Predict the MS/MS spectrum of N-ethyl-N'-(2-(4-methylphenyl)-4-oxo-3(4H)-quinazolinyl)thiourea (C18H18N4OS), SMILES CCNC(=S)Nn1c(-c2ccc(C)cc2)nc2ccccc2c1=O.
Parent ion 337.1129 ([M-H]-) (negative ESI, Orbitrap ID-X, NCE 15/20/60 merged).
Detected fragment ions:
71.9783 6 CN2S-
101.0175 9 C3H5N2S-
234.0802 2 C15H10N2O-
235.0877 100 C15H11N2O-
